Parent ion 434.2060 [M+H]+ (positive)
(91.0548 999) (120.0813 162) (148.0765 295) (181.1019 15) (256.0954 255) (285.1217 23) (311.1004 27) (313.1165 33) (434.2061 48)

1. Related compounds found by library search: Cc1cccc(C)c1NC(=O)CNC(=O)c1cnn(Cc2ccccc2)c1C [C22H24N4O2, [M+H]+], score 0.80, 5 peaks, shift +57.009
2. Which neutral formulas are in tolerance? C25H30ClF2NO (+0.7 ppm), C23H26F3N3O2 (+2.3 ppm), C17H29ClFN7O3 (-4.0 ppm), C15H36N3O7PS (-5.6 ppm), C16H31F3N3O5P (+7.8 ppm); 130 CHNOPSFCl formulas within 10 ppm
3. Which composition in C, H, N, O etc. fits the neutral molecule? C23H26F3N3O2
4. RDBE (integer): 11
5. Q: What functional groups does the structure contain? amide; tertiary amine; benzene ring; pyrrolidine; trifluoromethyl
6. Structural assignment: CNC(=O)c1ccc(CN(C)C(=O)C2CN(Cc3ccccc3)CC2C(F)(F)F)cc1
7. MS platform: Bruker timsTOF Pro 2
8. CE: 40 eV
9. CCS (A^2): 195.7
